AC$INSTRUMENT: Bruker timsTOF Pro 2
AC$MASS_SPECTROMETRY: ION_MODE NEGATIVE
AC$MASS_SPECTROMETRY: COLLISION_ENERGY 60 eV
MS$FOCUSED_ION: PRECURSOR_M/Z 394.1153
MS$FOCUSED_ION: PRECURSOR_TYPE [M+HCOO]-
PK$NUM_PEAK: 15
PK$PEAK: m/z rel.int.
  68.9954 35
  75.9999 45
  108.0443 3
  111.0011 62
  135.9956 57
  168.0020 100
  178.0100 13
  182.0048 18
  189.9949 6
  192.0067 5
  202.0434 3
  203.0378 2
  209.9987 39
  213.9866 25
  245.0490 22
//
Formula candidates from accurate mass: C15H19ClF3N3O (+0.6 ppm), C15H16FN5O4 (-4.4 ppm), C14H24Cl2F3NO (-4.6 ppm), C11H24ClNO9 (+9.0 ppm); 78 CHNOPSFCl formulas within 10 ppm. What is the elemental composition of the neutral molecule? C15H19ClF3N3O. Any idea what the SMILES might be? CN1CCC(NC(=O)NC(c2ccc(Cl)cc2)C(F)(F)F)CC1.
